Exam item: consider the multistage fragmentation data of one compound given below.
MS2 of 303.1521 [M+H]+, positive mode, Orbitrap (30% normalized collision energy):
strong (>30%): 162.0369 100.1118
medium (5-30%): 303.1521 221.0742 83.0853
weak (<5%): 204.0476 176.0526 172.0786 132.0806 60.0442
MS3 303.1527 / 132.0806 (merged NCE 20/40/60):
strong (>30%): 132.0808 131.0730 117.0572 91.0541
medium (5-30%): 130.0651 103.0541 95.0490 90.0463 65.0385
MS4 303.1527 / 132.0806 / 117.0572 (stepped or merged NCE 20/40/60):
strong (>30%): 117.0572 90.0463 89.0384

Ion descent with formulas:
C17H23N2OS+, minus C8H13NOS gives C9H10N+, minus CH3 gives C8H7N+
Question: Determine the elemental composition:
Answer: C17H22N2OS
Question: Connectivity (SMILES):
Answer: Cn1cc(SCC(=O)NC2CCCCC2)c2ccccc21
